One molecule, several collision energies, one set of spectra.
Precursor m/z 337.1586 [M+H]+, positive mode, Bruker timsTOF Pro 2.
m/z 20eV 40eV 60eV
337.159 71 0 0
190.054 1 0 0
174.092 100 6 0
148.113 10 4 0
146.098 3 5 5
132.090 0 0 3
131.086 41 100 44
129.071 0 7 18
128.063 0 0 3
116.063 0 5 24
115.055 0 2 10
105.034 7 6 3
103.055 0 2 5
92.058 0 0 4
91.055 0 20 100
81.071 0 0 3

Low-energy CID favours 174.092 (C11H12NO+), whereas high-energy CID favours 91.055 (C7H7+).
Formula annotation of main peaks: 174.092 C11H12NO+; 131.086 C10H11+; 129.071 C10H9+; 116.063 C9H8+; 115.055 C9H7+; 91.055 C7H7+. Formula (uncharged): C17H24N2O3S. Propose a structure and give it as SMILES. O=C(NCC1CCS(=O)(=O)CC1)N1CCC(c2ccccc2)C1.
